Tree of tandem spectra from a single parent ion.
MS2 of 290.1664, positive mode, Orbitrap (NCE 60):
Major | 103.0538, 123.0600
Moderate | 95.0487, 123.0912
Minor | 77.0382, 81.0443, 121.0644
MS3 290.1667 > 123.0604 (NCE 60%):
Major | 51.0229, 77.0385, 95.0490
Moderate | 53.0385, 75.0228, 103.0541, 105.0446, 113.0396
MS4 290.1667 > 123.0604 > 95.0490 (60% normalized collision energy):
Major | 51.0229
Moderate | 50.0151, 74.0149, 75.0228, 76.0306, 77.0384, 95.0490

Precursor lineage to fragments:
C16H21FN3O+ -(C8H13N3O)-> C8H8F+
Ion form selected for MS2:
[M+H]+
Neutral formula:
C16H20FN3O
What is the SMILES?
CC(C)c1cnn(CC(=O)NC(C)c2ccc(F)cc2)c1
